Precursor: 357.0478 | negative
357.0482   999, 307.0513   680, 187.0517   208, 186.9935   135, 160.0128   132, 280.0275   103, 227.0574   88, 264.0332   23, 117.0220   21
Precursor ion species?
[M-H]-
Q: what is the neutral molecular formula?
C13H12F2N4O4S
MS2 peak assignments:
307.0513 C12H11N4O4S-, 227.0574 C11H7N4O2-, 186.9935 C4H3N4O3S-
functional_groups:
amide; sulfone; benzene ring
Structure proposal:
CS(=O)(=O)c1nnc(NC(=O)c2ccc(OC3CC3(F)F)cc2)[nH]1
Which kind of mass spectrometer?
Bruker timsTOF Pro 2
CE:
stepped 20/40/60 eV
CCS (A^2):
185.0
